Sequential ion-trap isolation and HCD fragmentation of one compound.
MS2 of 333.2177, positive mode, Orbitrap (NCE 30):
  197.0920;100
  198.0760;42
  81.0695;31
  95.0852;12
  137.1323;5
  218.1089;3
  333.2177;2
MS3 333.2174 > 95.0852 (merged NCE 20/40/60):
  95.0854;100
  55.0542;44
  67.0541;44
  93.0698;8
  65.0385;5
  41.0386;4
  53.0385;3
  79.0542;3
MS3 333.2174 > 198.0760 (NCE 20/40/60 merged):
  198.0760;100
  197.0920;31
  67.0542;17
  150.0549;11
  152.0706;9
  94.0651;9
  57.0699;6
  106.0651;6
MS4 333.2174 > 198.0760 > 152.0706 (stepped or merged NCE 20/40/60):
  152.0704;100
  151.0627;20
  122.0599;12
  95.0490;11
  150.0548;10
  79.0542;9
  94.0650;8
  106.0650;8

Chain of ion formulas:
C19H29N2O3+ -(C12H18N2O3)-> C7H11+
{"adduct": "[M+H]+", "formula": "C19H28N2O3", "smiles": "O=C(NC1CCC2CCCCC2C1)c1coc(C2CCOCC2)n1"}
